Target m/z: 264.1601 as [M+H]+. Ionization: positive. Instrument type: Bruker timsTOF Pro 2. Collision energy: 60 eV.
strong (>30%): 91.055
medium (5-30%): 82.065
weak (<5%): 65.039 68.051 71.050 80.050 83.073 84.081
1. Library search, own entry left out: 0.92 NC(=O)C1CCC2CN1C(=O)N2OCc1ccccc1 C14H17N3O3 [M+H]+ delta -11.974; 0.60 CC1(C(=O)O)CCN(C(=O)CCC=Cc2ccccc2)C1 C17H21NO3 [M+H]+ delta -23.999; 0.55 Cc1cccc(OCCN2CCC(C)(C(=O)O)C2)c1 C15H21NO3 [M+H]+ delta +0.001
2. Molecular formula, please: C15H21NO3
3. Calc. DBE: 6
4. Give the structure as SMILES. N1(CC(=O)O)CCC(OCCCc2ccccc2)C1
